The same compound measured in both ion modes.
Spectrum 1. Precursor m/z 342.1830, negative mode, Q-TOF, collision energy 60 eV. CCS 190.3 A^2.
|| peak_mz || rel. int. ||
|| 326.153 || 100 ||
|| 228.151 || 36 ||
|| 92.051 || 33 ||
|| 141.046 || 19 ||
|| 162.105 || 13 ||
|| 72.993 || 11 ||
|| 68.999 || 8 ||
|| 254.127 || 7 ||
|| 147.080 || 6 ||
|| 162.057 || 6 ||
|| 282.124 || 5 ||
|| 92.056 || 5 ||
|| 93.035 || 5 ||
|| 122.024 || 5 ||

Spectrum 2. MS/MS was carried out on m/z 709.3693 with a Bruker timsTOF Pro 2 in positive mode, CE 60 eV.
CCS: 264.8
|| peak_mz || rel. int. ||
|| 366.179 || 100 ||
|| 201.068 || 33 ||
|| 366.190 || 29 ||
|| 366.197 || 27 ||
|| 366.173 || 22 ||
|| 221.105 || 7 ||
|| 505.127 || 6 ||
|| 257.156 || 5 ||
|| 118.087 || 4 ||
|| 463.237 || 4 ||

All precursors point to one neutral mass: 343.1903 from 342.1830 as [M-H]-; 343.1900 from 709.3693 as [2M+Na]+.
Question: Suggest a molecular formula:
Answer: C19H25N3O3
Question: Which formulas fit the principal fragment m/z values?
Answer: from the [M-H]- precursor, 326.153 C18H20N3O3-, 228.151 C14H18N3-, 162.105 C9H12N3-, 68.999 C3HO2-
Question: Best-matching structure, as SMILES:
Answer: c1(NC(=O)C2COCCO2)c(C)c(C(C)(C)C)nn1-c1ccccc1
